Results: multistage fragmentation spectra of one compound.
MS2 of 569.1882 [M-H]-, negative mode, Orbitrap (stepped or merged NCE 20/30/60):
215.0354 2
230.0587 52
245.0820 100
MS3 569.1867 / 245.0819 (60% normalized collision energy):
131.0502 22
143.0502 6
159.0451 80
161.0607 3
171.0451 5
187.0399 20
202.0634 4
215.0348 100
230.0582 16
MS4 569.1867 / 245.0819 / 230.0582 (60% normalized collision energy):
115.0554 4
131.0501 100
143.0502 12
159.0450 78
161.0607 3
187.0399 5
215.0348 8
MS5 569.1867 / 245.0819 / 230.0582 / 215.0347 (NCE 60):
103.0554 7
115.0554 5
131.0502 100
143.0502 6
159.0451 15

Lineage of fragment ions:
C26H33O14-, minus C12H20O10 gives C14H13O4-, minus CH3 gives C13H10O4-, minus CH3 gives C12H7O4-
{"formula": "C26H34O14", "np_class": "Polyketides / Naphthalenes / Naphthalenes and derivatives", "name": "Torachrysone gentiobioside", "smiles": "COc1cc(OC2OC(COC3OC(CO)C(O)C(O)C3O)C(O)C(O)C2O)c2c(O)c(C(C)=O)c(C)cc2c1"}
